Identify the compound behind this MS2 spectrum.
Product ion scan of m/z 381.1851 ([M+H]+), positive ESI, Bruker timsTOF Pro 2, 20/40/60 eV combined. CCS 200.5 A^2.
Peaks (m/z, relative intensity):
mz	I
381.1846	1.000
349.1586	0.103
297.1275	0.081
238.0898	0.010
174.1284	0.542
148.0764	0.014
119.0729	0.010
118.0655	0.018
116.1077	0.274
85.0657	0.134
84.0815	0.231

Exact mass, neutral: 380.1770. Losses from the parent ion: CH4O (methanol) to 349.1586. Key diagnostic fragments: 84.0815 = tetrahydropyridinium (piperidine type). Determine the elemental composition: C19H28N2O4S. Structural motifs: amide, methoxy, sulfonamide, benzene ring, piperidine. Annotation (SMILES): COC1CC(N(C)C(=O)Cc2ccc(S(=O)(=O)N3CCCCC3)cc2)C1. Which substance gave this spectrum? N-methyl-2-[4-(piperidine-1-sulfonyl)phenyl]-N-[(1s,3s)-3-methoxycyclobutyl]acetamide.
